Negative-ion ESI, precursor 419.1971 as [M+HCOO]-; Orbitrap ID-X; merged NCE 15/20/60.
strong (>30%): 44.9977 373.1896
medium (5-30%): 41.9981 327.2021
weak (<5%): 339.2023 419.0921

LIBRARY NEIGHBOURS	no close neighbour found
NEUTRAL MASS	374.1988
CANDIDATE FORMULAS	C16H30N4O4S (+0.3 ppm), C15H28FN6O2P (-1.7 ppm), C17H26N8S (-3.3 ppm), C18H31ClN2O4 (+4.4 ppm); 28 CHNOPSFCl formulas within 5 ppm
FORMULA	C16H30N4O4S
SMILES	NCCOCCOCCNC(=O)CCCCC1SCC2NC(=O)NC21
